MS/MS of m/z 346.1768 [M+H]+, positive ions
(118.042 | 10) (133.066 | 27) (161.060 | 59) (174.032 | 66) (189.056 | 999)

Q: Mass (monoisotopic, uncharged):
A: 345.1689
Q: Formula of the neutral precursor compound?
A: C18H23N3O4
Q: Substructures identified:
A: amide; methoxy; tertiary amine; benzene ring; piperazine; furan
Q: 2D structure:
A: COc1ccc2oc(C)c(C(=O)N3CCN(C(C)C(N)=O)CC3)c2c1
Q: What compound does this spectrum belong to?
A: 2-[4-(5-methoxy-2-methyl-1-benzofuran-3-carbonyl)piperazin-1-yl]propanamide
Q: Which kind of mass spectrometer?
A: Bruker timsTOF Pro 2
Q: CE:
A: 40 eV
Q: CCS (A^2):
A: 188.0
